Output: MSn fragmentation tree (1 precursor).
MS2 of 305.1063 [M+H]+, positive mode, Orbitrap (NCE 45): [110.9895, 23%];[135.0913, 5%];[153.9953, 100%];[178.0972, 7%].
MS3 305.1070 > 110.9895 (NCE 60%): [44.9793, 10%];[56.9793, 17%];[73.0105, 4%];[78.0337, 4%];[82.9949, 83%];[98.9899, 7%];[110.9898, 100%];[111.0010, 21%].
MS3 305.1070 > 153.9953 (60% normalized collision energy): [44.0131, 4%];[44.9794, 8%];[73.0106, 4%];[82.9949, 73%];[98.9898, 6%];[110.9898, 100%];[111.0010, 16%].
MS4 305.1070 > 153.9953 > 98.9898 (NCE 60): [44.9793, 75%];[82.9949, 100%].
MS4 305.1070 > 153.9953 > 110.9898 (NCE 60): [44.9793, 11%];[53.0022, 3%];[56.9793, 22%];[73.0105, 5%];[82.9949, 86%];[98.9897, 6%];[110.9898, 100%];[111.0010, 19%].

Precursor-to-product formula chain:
C14H17N4O2S+ -(C9H14N4O)-> C5H3OS+
C14H17N4O2S+ -(C8H13N3)-> C6H4NO2S+ -(C2HNO)-> C4H3OS+
C14H17N4O2S+ -(C8H13N3)-> C6H4NO2S+ -(CHNO)-> C5H3OS+
FORMULA: C14H16N4O2S
SMILES: NC(=O)c1ccc(C(=O)N2CCC(c3ncc[nH]3)CC2)s1
